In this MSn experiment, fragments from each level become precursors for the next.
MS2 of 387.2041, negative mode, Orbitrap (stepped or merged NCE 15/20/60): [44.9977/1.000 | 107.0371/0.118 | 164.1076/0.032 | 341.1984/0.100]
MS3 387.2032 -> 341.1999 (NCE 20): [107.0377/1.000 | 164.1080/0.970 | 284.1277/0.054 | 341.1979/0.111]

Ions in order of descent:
C20H27N4O4- -(CH2O2)-> C19H25N4O2-
adduct	[M+HCOO]-
formula	C19H26N4O2
smiles	CCCCOc1ccc(NC(=O)NCc2cnn3c2CCCC3)cc1
